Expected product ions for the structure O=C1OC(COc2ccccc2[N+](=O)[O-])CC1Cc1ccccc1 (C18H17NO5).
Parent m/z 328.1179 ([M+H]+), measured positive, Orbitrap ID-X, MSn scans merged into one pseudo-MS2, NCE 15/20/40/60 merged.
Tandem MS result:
**over 30%** 91.0541, 115.0541, 117.0698, 128.0620, 143.0854, 145.0647
**5 to 30%** 133.0647, 171.0805
